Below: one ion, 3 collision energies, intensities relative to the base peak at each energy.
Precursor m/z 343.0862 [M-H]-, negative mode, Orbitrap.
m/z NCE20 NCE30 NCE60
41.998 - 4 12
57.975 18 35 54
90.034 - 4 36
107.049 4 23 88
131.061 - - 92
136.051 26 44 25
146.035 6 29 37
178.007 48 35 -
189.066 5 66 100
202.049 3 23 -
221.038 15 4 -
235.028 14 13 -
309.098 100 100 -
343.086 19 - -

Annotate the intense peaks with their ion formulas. 235.028 C9H7N4O2S-; 221.038 C10H9N2O2S-; 178.007 C7H4N3OS-; 136.051 C6H6N3O-; 107.049 C7H7O-; 90.034 C6H4N-; 57.975 CNS-; 41.998 CNO-
Molecular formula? C16H16N4O3S
Translate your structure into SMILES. c1cnccc1C(=O)NNC(=S)NC(=O)COc1cccc(C)c1
Give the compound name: N-[(2-isonicotinoylhydrazino)carbothioyl]-2-(3-methylphenoxy)acetamide
